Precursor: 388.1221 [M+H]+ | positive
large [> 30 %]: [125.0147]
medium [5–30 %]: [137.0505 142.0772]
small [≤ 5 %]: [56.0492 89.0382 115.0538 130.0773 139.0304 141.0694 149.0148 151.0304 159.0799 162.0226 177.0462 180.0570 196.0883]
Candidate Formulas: C15H24F3NO3S2 (-0.4 ppm), C20H19ClFN3O2 (-0.4 ppm), C21H23ClNO2P (-1.7 ppm), C12H26ClN5O3S2 (-4.5 ppm); 64 CHNOPSFCl formulas within 5 ppm
Formula: C20H19ClFN3O2
Fragments: 141.0694 C11H9+; 137.0505 C7H6FN2+; 56.0492 C3H6N+
Smiles: Fc1ccc(-c2noc(CNC3(Cc4ccc(Cl)cc4)CCOC3)n2)cc1
Instrument: Orbitrap ID-X
Collision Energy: NCE 60%
